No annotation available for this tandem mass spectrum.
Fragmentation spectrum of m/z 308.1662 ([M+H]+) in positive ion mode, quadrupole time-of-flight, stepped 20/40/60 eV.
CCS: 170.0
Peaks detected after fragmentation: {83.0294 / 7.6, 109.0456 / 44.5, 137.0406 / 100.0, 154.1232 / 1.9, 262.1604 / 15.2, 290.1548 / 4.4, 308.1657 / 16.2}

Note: [M+H]+ assumed; M = 308.1662 - 1.0073 = 307.1589 Da.
formula_candidates=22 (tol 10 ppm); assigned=C17H22FNO3; error=+1.8 ppm; rdbe=7
Fragments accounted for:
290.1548 C17H21FNO2+, loss of water (H2O)
262.1604 C16H21FNO+, loss of formic acid (or H2O + CO) (CH2O2)
137.0406 C8H6FO+, loss of C9H17NO2
109.0456 C7H6F+, loss of C10H17NO3; fluorobenzyl
It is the C17H22FNO3 compound drawn as Cc1cc(C(=O)N2CCCC(C(C)(C)C(=O)O)C2)ccc1F.
